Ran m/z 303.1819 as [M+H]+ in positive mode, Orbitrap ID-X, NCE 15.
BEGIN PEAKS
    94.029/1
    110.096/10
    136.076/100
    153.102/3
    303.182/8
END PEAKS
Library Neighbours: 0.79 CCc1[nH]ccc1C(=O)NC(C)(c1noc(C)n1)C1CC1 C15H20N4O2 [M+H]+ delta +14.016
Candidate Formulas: C9H22N10S (-1.1 ppm), C16H22N4O2 (+1.2 ppm), C11H25F3N4S (-1.9 ppm), C15H27ClN2O2 (-4.9 ppm); 10 CHNOPSFCl formulas within 5 ppm
Formula: C16H22N4O2
Precursor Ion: C16H23N4O2+
Fragments: 136.076 C8H10NO+, 110.096 C7H12N+
Smiles: Cc1nc(C2(NC(=O)c3cccn3C(C)C)CCCC2)no1
